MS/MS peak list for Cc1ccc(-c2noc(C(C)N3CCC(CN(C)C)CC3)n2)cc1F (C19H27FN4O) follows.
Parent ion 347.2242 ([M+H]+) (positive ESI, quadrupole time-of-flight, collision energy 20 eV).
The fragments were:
mass/charge  Abundance  ion
347.2258  5.0  C19H28FN4O+
305.1766  6.7
303.1852  5.3
302.1684  100.0  C17H21FN3O+
302.1570  15.2  C16H19FN4O+
272.1139  9.9
266.0154  10.9
244.1049  8.0
169.1713  22.3  C10H21N2+
CCS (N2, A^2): 184.8
